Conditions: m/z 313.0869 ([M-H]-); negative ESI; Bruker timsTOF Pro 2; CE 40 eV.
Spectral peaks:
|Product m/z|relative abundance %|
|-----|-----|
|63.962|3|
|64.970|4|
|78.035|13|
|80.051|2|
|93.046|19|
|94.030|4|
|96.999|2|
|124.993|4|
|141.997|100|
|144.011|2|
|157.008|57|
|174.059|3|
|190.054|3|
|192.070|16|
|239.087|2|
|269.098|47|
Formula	C13H18N2O5S
Smiles	CC1(C)OCCC1CNS(=O)(=O)c1ccc(C(=O)O)nc1
